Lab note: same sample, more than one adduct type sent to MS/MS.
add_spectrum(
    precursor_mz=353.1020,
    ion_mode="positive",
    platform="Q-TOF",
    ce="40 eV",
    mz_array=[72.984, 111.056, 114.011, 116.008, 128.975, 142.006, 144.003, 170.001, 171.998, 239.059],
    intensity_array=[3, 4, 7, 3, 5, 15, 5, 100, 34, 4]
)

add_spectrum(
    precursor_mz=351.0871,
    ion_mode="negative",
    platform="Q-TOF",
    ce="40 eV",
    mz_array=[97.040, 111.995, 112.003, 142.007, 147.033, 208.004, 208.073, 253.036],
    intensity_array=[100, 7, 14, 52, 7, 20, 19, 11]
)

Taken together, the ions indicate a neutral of 352.0947 from 353.1020 as [M+H]+, 352.0944 from 351.0871 as [M-H]-.
{"formula": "C15H17ClN4O4", "fragments": "from the [M-H]- precursor, 208.073 C9H10N3O3-, 142.007 C6H5ClNO-, 111.995 C5H3ClN-, 97.040 C4H5N2O-", "smiles": "COc1ncc(C(=O)NC2COCC2Oc2cnn(C)c2)cc1Cl", "name": "5-chloro-6-methoxy-N-[(3S,4S)-4-[(1-methyl-1H-pyrazol-4-yl)oxy]oxolan-3-yl]pyridine-3-carboxamide"}
